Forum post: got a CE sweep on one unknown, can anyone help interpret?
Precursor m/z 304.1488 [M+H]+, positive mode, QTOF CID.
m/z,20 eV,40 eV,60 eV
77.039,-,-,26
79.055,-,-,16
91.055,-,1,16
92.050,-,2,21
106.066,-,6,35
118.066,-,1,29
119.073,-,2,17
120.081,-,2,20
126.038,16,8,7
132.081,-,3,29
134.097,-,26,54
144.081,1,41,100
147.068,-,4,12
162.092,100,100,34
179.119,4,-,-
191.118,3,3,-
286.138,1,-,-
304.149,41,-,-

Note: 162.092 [C10H12NO+] is the top peak at low CE, replaced by 144.081 [C10H10N+] once the energy is high.
Give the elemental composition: C16H21N3OS
Canonical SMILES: Cc1ccc(C(=O)NCCc2ncc(C)s2)c(C(C)C)n1
Which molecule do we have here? 6-methyl-N-[2-(5-methyl-1,3-thiazol-2-yl)ethyl]-2-(propan-2-yl)pyridine-3-carboxamide
